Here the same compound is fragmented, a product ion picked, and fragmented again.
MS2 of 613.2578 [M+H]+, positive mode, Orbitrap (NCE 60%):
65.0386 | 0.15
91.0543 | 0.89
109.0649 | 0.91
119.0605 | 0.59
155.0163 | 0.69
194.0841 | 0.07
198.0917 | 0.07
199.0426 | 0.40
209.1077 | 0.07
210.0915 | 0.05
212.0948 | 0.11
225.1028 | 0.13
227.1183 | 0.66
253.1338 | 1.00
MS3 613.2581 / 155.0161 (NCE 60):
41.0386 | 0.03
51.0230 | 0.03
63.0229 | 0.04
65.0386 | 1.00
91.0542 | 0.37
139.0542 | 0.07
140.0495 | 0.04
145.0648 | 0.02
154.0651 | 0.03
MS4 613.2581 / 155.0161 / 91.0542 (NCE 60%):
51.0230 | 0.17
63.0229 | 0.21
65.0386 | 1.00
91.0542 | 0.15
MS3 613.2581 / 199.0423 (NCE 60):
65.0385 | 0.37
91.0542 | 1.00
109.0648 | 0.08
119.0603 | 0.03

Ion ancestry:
C32H41N2O8S+, minus C25H34N2O6 gives C7H7O2S+, minus O2S gives C7H7+
C32H41N2O8S+, minus C23H30N2O5 gives C9H11O3S+
Composition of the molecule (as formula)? C32H40N2O8S. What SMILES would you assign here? Cc1ccc(S(=O)(=O)OCCOCCOCCOc2ccc(C=Cc3ccc(N(C)C(=O)OC(C)(C)C)cc3)cn2)cc1.
